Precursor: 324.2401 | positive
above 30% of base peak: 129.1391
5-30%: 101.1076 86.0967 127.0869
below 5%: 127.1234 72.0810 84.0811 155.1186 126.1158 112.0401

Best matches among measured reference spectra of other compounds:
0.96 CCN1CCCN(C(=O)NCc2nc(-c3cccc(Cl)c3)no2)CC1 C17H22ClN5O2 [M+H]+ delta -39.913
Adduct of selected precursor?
[M+H]+
Neutral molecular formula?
C16H29N5O2
Which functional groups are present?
tertiary amine, urea
Identify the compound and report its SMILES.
CCN1CCCN(C(=O)NCCCc2nc(C(C)C)no2)CC1
Which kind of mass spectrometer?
Bruker timsTOF Pro 2
Energy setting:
40 eV
Collision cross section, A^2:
172.9
